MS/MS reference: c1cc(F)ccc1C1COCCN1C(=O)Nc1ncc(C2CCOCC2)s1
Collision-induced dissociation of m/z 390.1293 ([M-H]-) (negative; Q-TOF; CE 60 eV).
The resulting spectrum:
+++ above 30% of base peak: 148.057. ++ 5-30%: 95.030 / 97.995 / 150.073. + below 5%: 146.041.
Ion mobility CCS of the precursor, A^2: 200.7
